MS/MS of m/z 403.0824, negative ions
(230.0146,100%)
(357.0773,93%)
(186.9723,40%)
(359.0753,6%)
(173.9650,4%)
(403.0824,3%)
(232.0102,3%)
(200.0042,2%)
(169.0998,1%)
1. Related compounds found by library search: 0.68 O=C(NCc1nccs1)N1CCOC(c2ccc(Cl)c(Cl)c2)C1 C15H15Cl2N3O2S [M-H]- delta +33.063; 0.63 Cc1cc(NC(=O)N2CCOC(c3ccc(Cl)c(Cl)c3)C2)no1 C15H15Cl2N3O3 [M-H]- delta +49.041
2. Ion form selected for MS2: [M+HCOO]-
3. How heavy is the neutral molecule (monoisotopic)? 358.0851
4. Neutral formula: C16H20Cl2N2O3
5. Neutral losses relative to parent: CH2O2 (formic acid from the adduct) to 357.0773
6. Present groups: urea; benzene ring; morpholine; aryl chloride
7. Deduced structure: O=C(NC1CCOCC1)N1CCOC(c2ccc(Cl)c(Cl)c2)C1
8. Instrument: Bruker timsTOF Pro 2
9. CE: 20 eV
10. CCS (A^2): 195.8
